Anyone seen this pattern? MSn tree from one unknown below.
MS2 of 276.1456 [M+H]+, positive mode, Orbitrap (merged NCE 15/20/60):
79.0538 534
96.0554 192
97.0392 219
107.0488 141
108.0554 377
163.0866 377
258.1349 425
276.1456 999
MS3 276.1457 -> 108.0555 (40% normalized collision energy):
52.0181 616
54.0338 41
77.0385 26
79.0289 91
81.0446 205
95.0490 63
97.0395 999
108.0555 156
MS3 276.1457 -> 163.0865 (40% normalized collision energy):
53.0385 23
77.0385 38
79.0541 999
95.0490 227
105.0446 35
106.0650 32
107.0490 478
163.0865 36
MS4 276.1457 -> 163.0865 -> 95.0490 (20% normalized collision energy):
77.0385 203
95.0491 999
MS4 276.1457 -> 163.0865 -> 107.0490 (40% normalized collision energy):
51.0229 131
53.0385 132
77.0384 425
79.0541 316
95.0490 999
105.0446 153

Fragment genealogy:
C13H18N5O2+ -(C8H12N2O2)-> C5H6N3+
C13H18N5O2+ -(C4H7N3O)-> C9H11N2O+ -(C3H4N2)-> C6H7O+
C13H18N5O2+ -(C4H7N3O)-> C9H11N2O+ -(C2H4N2)-> C7H7O+
Formula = C13H17N5O2
Smiles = Cc1noc(C2CC(O)C(CNc3cnccn3)C2)n1
